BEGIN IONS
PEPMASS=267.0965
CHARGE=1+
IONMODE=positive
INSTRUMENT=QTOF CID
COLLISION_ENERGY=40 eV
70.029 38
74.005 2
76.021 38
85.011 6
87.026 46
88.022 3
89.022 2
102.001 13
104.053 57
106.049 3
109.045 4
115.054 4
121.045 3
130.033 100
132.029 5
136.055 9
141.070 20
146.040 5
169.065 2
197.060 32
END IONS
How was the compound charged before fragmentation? [M+H-CH3OH]+
Exact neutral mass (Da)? 298.1151
Precursor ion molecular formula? C13H16FN2OS+
The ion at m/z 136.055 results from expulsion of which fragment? C5H9NOS
Which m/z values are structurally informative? 109.045 = fluorobenzyl
What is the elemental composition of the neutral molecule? C14H19FN2O2S
Hydrogen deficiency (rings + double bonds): 6
2D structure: COC(CNC(=O)N1CCSCC1)c1ccc(F)cc1
